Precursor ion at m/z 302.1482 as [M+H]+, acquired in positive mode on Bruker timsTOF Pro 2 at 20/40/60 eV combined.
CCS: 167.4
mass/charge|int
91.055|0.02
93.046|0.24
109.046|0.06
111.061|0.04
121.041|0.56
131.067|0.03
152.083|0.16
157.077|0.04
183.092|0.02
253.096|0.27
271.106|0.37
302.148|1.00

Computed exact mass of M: 301.1402. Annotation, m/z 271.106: C13H14F3N2O+. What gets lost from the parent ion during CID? CH5N (methylamine) to 271.106. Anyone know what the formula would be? C14H18F3N3O. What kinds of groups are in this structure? amide; aniline nitrogen; pyridine; trifluoromethyl. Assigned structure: C(F)(F)(F)C1CCC(Nc2ncccc2C(=O)NC)CC1. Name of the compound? N-methyl-2-{[4-(trifluoromethyl)cyclohexyl]amino}pyridine-3-carboxamide.
